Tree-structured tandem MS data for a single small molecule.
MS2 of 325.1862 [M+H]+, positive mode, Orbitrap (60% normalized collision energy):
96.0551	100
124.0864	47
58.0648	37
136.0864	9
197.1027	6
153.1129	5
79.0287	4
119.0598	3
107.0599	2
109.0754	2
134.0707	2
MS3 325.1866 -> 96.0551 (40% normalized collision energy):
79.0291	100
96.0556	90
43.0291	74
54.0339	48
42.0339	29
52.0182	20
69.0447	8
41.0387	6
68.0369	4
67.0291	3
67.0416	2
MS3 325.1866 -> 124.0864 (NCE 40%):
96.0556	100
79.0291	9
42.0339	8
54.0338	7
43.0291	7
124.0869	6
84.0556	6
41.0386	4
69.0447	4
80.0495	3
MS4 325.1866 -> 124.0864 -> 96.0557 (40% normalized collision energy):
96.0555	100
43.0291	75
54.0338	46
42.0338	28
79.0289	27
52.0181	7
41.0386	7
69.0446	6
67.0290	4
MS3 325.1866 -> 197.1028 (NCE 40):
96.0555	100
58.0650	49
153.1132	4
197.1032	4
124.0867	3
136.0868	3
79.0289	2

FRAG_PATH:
C15H25N4O4+ -(C11H19NO4)-> C4H6N3+
C15H25N4O4+ -(C9H15NO4)-> C6H10N3+ -(C2H4)-> C4H6N3+
C15H25N4O4+ -(C7H12O2)-> C8H13N4O2+
Question: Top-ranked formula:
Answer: C15H24N4O4
Question: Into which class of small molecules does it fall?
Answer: Organoheterocyclic compounds / Pyrrolopyrazoles
Question: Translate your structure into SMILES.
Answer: CCOC(=O)n1nc(N)c2c1C(C)(C)N(C(=O)OC(C)(C)C)C2
